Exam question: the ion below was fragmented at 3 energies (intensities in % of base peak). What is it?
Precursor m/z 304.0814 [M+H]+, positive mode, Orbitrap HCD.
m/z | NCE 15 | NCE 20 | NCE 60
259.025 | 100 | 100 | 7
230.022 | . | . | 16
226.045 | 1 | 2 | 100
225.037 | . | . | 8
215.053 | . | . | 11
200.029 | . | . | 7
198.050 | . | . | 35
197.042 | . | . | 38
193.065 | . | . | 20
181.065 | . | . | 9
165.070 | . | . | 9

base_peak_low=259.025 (C14H11OS2+); base_peak_high=226.045 (C14H10OS+)
{"fragments": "259.025 C14H11OS2+, 230.022 C13H10S2+, 226.045 C14H10OS+, 215.053 C13H11OS+, 198.050 C13H10S+, 197.042 C13H9S+", "formula": "C16H17NOS2", "smiles": "Cc1sc(CN(C)C)c2c1C(=O)c1ccccc1CS2"}
